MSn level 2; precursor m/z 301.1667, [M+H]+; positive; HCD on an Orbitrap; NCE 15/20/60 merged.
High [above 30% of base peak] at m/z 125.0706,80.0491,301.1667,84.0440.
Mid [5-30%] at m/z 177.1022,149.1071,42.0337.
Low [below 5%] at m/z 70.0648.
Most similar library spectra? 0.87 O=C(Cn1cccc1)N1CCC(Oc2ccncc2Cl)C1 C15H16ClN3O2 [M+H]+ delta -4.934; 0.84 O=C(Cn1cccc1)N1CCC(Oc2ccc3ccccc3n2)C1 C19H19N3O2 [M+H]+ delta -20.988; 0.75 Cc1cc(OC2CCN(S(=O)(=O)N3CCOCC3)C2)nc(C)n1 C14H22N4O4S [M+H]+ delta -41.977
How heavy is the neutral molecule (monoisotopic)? 300.1586
Formulas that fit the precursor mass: C9H20N10S (+0.4 ppm), C16H20N4O2 (+2.7 ppm), C16H28OS2 (+4.2 ppm), C10H22F2N4O4 (-5.0 ppm); 13 CHNOPSFCl formulas within 5 ppm
Which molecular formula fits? C16H20N4O2
What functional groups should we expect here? amide, pyrrolidine, pyrimidine
Q: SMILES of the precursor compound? Cc1cc(OC2CCN(C(=O)Cn3cccc3)C2)nc(C)n1
